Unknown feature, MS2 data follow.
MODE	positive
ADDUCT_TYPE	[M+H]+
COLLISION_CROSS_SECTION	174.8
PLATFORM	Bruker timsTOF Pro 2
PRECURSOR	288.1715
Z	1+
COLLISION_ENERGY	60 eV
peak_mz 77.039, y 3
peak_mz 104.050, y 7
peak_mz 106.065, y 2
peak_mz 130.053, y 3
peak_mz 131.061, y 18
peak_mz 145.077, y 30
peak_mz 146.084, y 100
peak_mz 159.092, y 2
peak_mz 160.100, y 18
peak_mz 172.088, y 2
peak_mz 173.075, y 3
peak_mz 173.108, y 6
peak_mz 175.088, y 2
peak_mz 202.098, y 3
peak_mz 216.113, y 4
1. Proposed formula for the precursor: C16H22N3O2+
2. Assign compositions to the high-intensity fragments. 146.084 C9H10N2+; 145.077 C9H9N2+; 131.061 C8H7N2+
3. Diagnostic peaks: 77.039 = phenyl
4. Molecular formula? C16H21N3O2
5. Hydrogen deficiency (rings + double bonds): 8
6. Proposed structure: Cc1nc2ccc(C(=O)N3CCOCCC3C)cc2n1C
